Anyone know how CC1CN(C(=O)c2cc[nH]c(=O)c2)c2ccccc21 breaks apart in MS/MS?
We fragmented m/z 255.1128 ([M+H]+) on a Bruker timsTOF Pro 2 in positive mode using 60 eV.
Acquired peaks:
m/e | abundance | ion
:-: | :-: | :-:
95.0367 | 1.00 | C5H5NO+
77.0260 | 0.46 | C5H3N+
118.0655 | 0.42 | C8H8N+
91.0543 | 0.24 | C7H7+
117.0579 | 0.19 | C8H7N+
115.0546 | 0.11 | C9H7+
76.0181 | 0.08 | C5H2N+
94.0288 | 0.06 | C5H4NO+
116.0516 | 0.05 | C8H6N+
132.0806 | 0.04 | C9H10N+
142.0656 | 0.04 | C10H8N+
132.0449 | 0.03 | C8H6NO+
140.0505 | 0.03 | C10H6N+
66.0335 | 0.03 | C4H4N+
CCS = 164.2
